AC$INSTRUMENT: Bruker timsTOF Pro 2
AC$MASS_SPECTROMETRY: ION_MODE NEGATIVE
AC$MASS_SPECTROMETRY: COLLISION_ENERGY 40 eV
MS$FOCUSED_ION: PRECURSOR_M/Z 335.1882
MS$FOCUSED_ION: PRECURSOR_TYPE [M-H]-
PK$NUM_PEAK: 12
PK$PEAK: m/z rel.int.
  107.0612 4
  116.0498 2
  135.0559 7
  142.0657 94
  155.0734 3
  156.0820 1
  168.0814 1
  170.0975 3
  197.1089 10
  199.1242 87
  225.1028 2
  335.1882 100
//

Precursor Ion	C20H23N4O-
Fragments	199.1242 C13H15N2-; 197.1089 C13H13N2-; 142.0657 C10H8N-
Formula	C20H24N4O
Smiles	Cc1n[nH]c(C)c1CC(=O)N1CCC(c2c[nH]c3ccccc23)CC1
